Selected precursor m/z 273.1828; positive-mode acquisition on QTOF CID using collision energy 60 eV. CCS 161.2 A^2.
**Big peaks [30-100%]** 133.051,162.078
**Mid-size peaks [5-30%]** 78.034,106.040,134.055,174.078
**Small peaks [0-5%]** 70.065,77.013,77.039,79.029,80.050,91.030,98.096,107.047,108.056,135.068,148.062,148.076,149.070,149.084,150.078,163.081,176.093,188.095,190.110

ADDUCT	[M+H]+
NEUTRAL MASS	272.1749
PRECURSOR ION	C14H21N6+
FRAGMENTS	174.078 C8H8N5+, 162.078 C7H8N5+, 133.051 C6H5N4+
FORMULA	C14H20N6
RDBE	8
GROUPS	tertiary amine, aniline nitrogen, pyrazole, pyrimidine
SMILES	Cn1ncc2c(N3CCCN(C4CC4)CC3)ncnc21
NAME	1-cyclopropyl-4-{1-methyl-1H-pyrazolo[3,4-d]pyrimidin-4-yl}-1,4-diazepane
